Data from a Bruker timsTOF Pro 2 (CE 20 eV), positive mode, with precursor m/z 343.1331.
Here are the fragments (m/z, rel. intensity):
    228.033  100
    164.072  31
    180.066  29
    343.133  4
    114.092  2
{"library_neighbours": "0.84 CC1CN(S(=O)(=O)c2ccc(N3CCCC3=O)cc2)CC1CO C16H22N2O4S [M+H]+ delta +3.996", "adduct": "[M+H]+", "formula": "C15H22N2O5S", "name": "methyl 2-({4-[(2,6-dimethylmorpholin-4-yl)sulfonyl]phenyl}amino)acetate", "smiles": "COC(=O)CNc1ccc(S(=O)(=O)N2CC(C)OC(C)C2)cc1"}
